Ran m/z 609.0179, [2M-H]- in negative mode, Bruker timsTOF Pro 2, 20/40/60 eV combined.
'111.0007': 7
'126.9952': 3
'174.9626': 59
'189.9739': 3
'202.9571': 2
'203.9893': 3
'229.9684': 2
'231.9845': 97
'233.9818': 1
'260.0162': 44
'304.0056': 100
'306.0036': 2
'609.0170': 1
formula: C11H12ClNO5S
name: 2-chloro-4-{[2-(hydroxymethyl)azetidin-1-yl]sulfonyl}benzoic acid
smiles: O=C(O)c1ccc(S(=O)(=O)N2CCC2CO)cc1Cl
